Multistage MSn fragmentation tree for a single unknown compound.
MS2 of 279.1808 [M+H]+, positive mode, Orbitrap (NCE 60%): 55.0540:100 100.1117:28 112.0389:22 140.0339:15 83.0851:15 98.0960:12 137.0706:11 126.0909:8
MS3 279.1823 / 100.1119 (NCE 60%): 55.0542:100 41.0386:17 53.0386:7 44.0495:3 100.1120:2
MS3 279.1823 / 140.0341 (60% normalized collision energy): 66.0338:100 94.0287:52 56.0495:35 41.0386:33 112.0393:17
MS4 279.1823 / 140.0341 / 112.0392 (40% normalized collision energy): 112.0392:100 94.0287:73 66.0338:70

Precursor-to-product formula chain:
C14H23N4O2+, minus C8H9N3O2 gives C6H14N+
Q: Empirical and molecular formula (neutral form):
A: C14H22N4O2
Q: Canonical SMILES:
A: Cc1nnc(C2CC(NC(=O)N3CCCCCC3)C2)o1
